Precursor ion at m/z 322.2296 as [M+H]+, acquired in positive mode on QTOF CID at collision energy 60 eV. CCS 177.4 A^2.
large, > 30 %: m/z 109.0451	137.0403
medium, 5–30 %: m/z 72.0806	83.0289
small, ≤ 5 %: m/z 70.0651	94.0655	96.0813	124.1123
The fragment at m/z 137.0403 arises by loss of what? C10H23N3. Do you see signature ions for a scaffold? 109.0451 = fluorobenzyl. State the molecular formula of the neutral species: C18H28FN3O. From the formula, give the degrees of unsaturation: 6. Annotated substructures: amide; tertiary amine; benzene ring; piperidine; aryl fluoride. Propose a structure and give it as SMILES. Cc1cc(F)ccc1C(=O)NCC1CCN(CCN(C)C)CC1. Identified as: N-({1-[2-(dimethylamino)ethyl]piperidin-4-yl}methyl)-4-fluoro-2-methylbenzamide.
